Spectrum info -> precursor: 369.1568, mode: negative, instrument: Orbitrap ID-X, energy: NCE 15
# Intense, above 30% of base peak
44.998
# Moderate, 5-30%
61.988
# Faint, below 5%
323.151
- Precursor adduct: [M+HCOO]-
- Mass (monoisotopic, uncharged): 324.1586
- Molecular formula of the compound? C18H20N4O2
- Give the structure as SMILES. COCCn1cc(NC(=O)NCc2ccccn2)c2ccccc21
